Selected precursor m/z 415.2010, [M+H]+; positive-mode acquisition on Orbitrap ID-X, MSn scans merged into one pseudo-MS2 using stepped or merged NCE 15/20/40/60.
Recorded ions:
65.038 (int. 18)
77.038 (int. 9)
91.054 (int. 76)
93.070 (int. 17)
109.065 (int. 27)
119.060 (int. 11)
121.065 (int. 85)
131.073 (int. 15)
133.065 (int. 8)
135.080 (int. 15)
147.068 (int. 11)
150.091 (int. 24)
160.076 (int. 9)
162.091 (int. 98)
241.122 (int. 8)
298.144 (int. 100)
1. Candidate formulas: C22H30F3O2P (+0.4 ppm), C26H26N2O3 (-1.5 ppm), C24H25F3N2O (+4.4 ppm); 59 CHNOPSFCl formulas within 5 ppm
2. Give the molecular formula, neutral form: C26H26N2O3
3. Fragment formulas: 298.144 C18H20NO3+; 162.091 C10H12NO+; 121.065 C8H9O+; 109.065 C7H9O+; 91.054 C7H7+
4. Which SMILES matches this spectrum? COc1ccc(C(CNC(=O)COc2cccc(C)c2)c2c[nH]c3ccccc23)cc1
